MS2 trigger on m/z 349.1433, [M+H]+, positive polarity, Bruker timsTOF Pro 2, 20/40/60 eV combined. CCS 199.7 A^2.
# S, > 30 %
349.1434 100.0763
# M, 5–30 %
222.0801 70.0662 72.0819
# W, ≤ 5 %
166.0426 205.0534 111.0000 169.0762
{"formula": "C17H21ClN4O2", "smiles": "CCc1c(NC(=O)C2CN(C)CCO2)cnn1-c1cccc(Cl)c1"}
